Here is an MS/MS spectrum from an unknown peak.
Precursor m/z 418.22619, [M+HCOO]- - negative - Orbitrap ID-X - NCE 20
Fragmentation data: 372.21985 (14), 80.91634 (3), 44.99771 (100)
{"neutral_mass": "373.2278", "fragments": "372.21985 C20H27FN5O-", "formula": "C20H28FN5O", "groups": "tertiary amine; urea; benzene ring; pyrrolidine; imidazole; aryl fluoride", "smiles": "CCCN1CCC(CNC(=O)NCc2ccc(-n3ccnc3C)c(F)c2)C1"}
